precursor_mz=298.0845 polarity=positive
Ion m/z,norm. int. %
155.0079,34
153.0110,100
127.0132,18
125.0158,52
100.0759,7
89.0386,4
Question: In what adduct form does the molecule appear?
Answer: [M+H]+
Question: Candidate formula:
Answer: C14H16ClNO4
Question: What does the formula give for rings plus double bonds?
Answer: 7
Question: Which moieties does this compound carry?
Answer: carboxylic acid, amide, benzene ring, aryl chloride
Question: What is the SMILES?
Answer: Cc1cc(C(=O)NC2(C(=O)O)CCOCC2)ccc1Cl
Question: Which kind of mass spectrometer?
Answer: Bruker timsTOF Pro 2
Question: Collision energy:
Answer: 40 eV
Question: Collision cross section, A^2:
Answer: 165.7
